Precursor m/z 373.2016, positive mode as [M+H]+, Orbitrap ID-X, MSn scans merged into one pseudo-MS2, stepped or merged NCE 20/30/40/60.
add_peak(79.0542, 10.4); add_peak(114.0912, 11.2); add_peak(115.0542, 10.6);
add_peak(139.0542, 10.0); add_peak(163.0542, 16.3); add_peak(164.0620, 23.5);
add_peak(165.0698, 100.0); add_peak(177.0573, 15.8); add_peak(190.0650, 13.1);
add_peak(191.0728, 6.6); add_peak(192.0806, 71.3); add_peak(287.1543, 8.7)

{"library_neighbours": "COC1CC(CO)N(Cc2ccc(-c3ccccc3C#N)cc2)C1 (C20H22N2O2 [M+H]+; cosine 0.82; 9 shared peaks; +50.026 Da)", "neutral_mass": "372.1950", "candidate_formulas": "C14H30ClFN4O4 (+1.0 ppm), C13H30FN4O5P (+1.4 ppm), C23H24N4O (-1.8 ppm), C12H26F2N6O5 (+2.8 ppm), C16H30F2O7 (-4.4 ppm); 30 CHNOPSFCl formulas within 5 ppm", "formula": "C23H24N4O", "precursor_ion": "C23H25N4O+", "fragments": "192.0806 C14H10N+; 177.0573 C13H7N+; 165.0698 C13H9+; 164.0620 C13H8+; 163.0542 C13H7+", "smiles": "N#Cc1ccccc1-c1ccc(CNC2CC(Cn3cccn3)CC2O)cc1"}
